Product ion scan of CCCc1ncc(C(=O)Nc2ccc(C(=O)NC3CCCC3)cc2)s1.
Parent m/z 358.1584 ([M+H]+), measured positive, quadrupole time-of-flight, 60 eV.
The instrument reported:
mz_array: [83.990, 86.006, 93.033, 99.014, 120.044, 121.029, 126.038, 128.053, 154.032]
intensity_array: [7, 3, 2, 45, 3, 6, 100, 15, 19]
assignment: ["C3H2NS+", "C3H4NS+", "C6H5O+", "C4H5NS+", "C7H6NO+", null, "C6H8NS+", "C6H10NS+", "C7H8NOS+"]
Ion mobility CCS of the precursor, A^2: 202.2
